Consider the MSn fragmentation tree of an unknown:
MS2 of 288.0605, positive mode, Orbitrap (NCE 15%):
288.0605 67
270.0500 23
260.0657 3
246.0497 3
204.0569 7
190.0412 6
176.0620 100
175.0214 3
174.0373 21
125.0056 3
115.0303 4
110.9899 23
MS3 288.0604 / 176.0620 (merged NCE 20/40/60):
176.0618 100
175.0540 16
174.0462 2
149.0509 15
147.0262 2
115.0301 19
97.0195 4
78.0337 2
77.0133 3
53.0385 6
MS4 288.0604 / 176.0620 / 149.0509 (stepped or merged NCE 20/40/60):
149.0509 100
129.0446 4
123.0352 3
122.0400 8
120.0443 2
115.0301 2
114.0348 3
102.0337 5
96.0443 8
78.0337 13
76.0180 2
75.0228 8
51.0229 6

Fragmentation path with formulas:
C14H11FN3OS+, minus C5H4OS gives C9H7FN3+, minus CHN gives C8H6FN2+
Which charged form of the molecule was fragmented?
[M+H-H2O]+
What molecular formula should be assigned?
C14H12FN3O2S
Structure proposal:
Fc1cnc(NCC(O)c2ccc(-c3cccs3)o2)nc1
Identify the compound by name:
2-[(5-fluoropyrimidin-2-yl)amino]-1-[5-(thiophen-2-yl)furan-2-yl]ethan-1-ol
